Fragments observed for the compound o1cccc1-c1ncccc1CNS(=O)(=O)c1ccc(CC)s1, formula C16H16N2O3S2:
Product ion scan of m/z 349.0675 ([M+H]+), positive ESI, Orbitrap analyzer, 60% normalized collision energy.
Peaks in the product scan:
103.054,9; 118.065,6 C8H8N+; 128.049,3 C9H6N+; 130.065,100 C9H8N+; 145.076,32 C9H9N2+; 157.076,20 C10H9N2+;
158.060,14 C10H8NO+; 173.071,3 C10H9N2O+
